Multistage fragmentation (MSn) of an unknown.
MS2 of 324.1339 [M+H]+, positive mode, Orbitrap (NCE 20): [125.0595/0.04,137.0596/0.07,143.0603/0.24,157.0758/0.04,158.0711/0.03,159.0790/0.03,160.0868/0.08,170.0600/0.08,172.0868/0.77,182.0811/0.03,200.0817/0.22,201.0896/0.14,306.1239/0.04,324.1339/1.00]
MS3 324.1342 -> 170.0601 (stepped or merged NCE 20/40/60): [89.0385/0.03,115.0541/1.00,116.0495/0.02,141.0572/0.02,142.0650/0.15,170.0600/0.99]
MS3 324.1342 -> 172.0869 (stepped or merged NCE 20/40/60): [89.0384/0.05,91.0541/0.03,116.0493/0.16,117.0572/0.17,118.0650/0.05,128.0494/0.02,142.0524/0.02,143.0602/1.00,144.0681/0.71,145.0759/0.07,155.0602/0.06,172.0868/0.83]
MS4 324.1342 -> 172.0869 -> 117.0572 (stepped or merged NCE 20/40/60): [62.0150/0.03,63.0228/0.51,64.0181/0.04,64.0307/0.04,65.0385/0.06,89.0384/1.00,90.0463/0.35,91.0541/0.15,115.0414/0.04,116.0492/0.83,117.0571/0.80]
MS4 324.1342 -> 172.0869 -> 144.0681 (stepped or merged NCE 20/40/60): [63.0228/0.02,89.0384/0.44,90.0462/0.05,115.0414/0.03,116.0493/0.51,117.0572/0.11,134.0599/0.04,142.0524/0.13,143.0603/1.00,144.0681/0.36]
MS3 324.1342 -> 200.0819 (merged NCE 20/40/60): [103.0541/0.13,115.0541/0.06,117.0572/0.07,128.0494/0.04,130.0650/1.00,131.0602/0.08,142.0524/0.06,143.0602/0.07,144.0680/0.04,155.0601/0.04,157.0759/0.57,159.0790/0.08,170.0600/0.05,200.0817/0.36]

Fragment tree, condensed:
C18H18N3O3+ -(C8H8O3)-> C10H10N3+ -(C2H3N2)-> C8H7N+
C18H18N3O3+ -(C8H8O3)-> C10H10N3+ -(CH2N)-> C9H8N2+
C18H18N3O3+ -(C7H8O2)-> C11H10N3O+
FORMULA: C18H17N3O3
SMILES: COc1ccccc1OCC(=O)NN=Cc1c[nH]c2ccccc12
NAME: N'-[(E)-1H-indol-3-ylmethylidene]-2-(2-methoxyphenoxy)acetohydrazide
